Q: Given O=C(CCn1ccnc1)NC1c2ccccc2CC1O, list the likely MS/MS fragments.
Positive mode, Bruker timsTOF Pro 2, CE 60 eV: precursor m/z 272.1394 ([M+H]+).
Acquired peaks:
mz <- c(72.044, 77.039, 79.054, 91.054, 103.054, 105.070, 115.054, 133.065)
intensity <- c(228, 588, 629, 295, 458, 999, 500, 387)
Collision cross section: 164.2
